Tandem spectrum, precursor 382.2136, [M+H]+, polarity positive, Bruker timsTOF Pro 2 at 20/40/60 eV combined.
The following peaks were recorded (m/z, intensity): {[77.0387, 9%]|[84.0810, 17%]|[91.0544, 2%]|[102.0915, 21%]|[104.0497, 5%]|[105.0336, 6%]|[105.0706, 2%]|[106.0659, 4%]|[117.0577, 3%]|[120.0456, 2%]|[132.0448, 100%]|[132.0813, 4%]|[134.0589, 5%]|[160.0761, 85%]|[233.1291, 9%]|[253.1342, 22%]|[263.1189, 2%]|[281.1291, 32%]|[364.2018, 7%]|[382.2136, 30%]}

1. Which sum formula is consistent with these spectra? C22H27N3O3
2. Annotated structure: Cc1cccc(NC(=O)CNc2ccccc2C(=O)N2CCCC2CO)c1C
3. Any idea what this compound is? N-(2,3-dimethylphenyl)-2-({2-[2-(hydroxymethyl)pyrrolidine-1-carbonyl]phenyl}amino)acetamide
